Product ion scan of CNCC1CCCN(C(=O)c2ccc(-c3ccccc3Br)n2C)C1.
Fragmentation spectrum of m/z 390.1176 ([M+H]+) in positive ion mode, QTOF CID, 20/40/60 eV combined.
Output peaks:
96.0812 4 C6H10N+
124.0760 3 C7H10NO+
154.0656 3 C11H8N+
155.0734 3 C11H9N+
155.1187 12 C8H15N2O+
182.0608 2 C12H8NO+
183.0681 3 C12H9NO+
192.9654 29
261.9872 100 C12H9BrNO+
359.0761 3 C18H20BrN2O+
390.1181 41 C19H25BrN3O+
Ion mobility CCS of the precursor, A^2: 186.0
